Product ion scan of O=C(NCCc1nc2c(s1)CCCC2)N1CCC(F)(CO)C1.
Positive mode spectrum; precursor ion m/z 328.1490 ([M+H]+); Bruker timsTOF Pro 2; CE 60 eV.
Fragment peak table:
strong (>30%): 138.038 153.061 166.069
medium (5-30%): 77.039 79.055 113.042 125.030 209.074
CCS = 179.7
